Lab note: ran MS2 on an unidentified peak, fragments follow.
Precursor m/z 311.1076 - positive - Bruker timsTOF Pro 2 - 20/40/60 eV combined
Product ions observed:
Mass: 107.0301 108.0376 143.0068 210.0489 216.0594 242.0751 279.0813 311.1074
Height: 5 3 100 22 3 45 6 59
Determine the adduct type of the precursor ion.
[M+H]+
Which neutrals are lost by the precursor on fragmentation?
CH4O (methanol) to 279.0813
Deduce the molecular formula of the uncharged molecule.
C14H16ClFN4O
Identify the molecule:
5-[(2S,4R)-1-[(2-chloro-5-fluorophenyl)methyl]-4-methoxypyrrolidin-2-yl]-1H-1,2,4-triazole
Output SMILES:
COC1CC(c2ncn[nH]2)N(Cc2cc(F)ccc2Cl)C1
